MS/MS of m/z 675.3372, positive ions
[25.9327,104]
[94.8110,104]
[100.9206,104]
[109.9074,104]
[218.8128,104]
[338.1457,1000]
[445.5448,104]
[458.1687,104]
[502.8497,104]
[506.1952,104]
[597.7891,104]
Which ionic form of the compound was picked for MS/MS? [2M+Na]+. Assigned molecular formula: C18H22N4O2. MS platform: Bruker timsTOF Pro 2. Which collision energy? 40 eV. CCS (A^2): 244.0.
